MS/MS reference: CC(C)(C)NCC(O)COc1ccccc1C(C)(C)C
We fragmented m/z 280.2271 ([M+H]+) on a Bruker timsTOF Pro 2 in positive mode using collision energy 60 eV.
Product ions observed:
65.039 4 C5H5+
74.060 8 C3H8NO+
77.039 53 C6H5+
79.054 23 C6H7+
91.054 100 C7H7+
103.055 18 C8H7+
105.070 54 C8H9+
107.049 8 C7H7O+
115.054 9 C9H7+
117.071 5 C9H9+
121.065 12 C8H9O+
133.065 4 C9H9O+
Ion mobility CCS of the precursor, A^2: 168.5
